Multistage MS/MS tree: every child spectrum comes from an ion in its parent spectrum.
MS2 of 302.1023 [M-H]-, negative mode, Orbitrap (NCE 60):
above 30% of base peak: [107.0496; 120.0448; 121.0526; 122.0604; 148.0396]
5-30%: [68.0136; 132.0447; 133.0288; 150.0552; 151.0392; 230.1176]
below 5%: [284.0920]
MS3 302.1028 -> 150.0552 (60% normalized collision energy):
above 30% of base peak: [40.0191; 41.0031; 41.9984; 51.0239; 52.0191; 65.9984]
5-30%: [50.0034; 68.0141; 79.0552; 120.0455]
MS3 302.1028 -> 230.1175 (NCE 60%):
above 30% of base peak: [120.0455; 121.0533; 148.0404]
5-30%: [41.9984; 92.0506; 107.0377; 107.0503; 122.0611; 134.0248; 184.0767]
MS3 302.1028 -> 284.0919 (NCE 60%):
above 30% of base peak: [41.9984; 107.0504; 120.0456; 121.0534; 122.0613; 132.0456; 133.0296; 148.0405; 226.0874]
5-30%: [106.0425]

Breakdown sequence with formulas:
C16H16NO5- -(C8H8O3)-> C8H8NO2-
C16H16NO5- -(C2O3)-> C14H16NO2-
C16H16NO5- -(H2O)-> C16H14NO4-
{"formula": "C16H17NO5", "smiles": "Cc1cc2c(cc1NC(=O)C1CC=CCC1C(=O)O)OCO2"}
